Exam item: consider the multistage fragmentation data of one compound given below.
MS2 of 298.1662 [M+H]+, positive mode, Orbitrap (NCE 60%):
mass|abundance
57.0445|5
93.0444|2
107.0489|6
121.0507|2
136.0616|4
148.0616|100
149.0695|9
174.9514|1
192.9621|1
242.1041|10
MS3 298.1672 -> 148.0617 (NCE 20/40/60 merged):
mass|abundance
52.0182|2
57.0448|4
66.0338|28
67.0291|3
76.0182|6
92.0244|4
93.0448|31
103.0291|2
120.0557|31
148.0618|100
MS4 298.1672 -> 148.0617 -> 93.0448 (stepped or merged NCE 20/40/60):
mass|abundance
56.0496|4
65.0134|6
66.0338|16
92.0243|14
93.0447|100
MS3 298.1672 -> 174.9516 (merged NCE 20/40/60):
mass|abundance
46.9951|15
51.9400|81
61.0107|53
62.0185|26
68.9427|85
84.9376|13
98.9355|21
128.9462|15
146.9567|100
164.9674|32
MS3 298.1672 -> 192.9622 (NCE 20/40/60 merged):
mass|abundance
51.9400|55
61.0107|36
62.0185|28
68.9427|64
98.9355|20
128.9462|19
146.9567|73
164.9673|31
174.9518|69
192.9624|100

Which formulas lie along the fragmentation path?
C16H20N5O+ -(C10H14O)-> C6H6N5+ -(CHN3)-> C5H5N2+
Question: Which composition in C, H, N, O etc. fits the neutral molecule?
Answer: C16H19N5O
Question: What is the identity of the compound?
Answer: 2OH-BNPP1
Question: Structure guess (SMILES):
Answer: CC(C)(C)n1nc(Cc2ccccc2O)c2c(N)ncnc21
